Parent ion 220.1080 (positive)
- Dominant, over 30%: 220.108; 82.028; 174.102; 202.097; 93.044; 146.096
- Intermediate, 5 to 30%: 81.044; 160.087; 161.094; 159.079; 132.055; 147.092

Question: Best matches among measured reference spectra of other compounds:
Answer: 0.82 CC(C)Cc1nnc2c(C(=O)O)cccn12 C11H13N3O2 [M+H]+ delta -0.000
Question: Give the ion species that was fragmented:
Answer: [M+H]+
Question: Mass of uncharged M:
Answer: 219.1008
Question: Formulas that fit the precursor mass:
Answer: C11H13N3O2 (-0.2 ppm), C6H14ClN7 (+3.7 ppm)
Question: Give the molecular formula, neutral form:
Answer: C11H13N3O2
Question: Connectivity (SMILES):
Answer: Cc1ccc(C)n1-c1c(C(=O)O)cnn1C
Question: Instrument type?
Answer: Orbitrap ID-X
Question: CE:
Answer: NCE 45%
